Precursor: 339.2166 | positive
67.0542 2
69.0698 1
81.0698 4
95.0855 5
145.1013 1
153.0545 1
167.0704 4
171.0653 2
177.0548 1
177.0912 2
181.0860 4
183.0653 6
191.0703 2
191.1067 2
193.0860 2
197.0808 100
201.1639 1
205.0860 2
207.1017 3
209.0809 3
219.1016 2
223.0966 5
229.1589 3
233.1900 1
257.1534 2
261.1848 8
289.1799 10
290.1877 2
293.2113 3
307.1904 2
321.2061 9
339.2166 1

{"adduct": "[M+H]+", "formula": "C19H30O5", "fragments": "321.2061 C19H29O4+, 289.1799 C18H25O3+, 261.1848 C17H25O2+, 223.0966 C12H15O4+, 197.0808 C10H13O4+, 183.0653 C9H11O4+, 95.0855 C7H11+, 81.0698 C6H9+", "smiles": "COC1=C(OC)C(=O)C(CCCCCCCCCCO)=C(C)C1=O", "name": "idebenone", "instrument": "Orbitrap ID-X", "collision_energy": "NCE 20%"}
